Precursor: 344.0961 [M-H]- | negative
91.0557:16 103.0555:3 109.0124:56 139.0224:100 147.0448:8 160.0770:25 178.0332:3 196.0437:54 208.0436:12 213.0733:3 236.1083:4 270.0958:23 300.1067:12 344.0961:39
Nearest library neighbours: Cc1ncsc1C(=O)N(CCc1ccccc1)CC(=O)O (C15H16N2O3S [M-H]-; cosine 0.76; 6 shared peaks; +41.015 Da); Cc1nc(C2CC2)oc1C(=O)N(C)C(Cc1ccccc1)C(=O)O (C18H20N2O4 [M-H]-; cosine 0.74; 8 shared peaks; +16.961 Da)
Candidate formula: C18H19NO4S
Peak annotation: 300.1067 C17H18NO2S-; 270.0958 C16H16NOS-; 208.0436 C10H10NO2S-; 196.0437 C9H10NO2S-; 160.0770 C10H10NO-; 139.0224 C7H7OS-; 109.0124 C6H5S-; 91.0557 C7H7-
Which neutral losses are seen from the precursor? CO2 (carbon dioxide) to 300.1067
Structure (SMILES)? CN(C(=O)c1cc2c(s1)CCOC2)C(Cc1ccccc1)C(=O)O
Instrument: Bruker timsTOF Pro 2
Collision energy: stepped 20/40/60 eV
CCS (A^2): 184.2
